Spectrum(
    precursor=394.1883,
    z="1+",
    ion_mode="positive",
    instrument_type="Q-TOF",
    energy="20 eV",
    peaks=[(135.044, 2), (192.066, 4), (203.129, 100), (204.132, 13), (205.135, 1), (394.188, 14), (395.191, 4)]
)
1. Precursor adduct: [M+H]+
2. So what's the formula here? C21H23N5O3
3. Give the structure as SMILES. C1CCC(c2nnc3ccccn23)CN1C(=O)CNC(=O)c1ccccc1OC
